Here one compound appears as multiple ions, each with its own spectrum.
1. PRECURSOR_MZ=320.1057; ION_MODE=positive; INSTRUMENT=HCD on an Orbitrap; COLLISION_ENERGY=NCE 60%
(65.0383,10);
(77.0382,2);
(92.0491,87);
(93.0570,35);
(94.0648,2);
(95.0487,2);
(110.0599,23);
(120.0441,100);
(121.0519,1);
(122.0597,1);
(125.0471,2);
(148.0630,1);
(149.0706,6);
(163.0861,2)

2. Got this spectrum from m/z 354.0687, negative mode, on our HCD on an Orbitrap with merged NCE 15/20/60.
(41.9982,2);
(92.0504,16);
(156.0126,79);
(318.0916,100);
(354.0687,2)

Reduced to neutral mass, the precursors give 319.0984 from 320.1057 as [M+H]+, 319.0993 from 354.0687 as [M+Cl]-.
- What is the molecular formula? C15H17N3O3S
- Fragmentation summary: from the [M+H]+ precursor, 149.0706 C8H9N2O+; 120.0441 C7H6NO+; 93.0570 C6H7N+; 92.0491 C6H6N+
- Tentative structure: Cc1ccc(C(=O)NCCNS(=O)(=O)c2ccccc2)cn1
